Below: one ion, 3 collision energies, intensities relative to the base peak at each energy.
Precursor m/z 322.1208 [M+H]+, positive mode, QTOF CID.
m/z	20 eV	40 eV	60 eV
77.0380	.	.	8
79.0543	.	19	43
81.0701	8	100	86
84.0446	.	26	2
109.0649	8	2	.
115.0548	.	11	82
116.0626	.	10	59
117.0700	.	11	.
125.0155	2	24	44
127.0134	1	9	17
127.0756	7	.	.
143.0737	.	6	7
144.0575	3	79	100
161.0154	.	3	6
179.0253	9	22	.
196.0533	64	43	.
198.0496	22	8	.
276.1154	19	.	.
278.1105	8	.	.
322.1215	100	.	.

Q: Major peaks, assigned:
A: 276.1154 C16H19ClNO+, 196.0533 C10H11ClNO+, 179.0253 C10H8ClO+, 125.0155 C7H6Cl+, 117.0700 C9H9+, 116.0626 C9H8+, 115.0548 C9H7+, 84.0446 C4H6NO+
Q: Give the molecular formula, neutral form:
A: C17H20ClNO3
Q: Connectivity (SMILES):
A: C1CC(C(=O)O)CCC1NC(=O)C1CC1c1ccccc1Cl
